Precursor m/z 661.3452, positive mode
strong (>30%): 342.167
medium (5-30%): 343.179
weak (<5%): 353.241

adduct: [2M+Na]+
neutral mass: 319.1784
formula: C18H25NO4
instrument: Bruker timsTOF Pro 2
collision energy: 40 eV
ccs: 258.7
